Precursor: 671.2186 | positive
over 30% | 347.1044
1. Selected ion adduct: [2M+Na]+
2. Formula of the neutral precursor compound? C15H20N2O4S
3. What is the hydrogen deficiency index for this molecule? 7
4. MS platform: Bruker timsTOF Pro 2
5. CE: stepped 20/40/60 eV
6. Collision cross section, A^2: 258.7
